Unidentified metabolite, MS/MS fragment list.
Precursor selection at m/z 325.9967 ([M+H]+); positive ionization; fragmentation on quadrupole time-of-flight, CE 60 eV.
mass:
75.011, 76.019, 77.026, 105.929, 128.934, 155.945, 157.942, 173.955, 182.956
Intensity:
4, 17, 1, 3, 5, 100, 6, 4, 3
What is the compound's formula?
C12H12BrN3OS
Structure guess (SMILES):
c1(C)csc(N(CC)C(=O)c2ccc(Br)cn2)n1
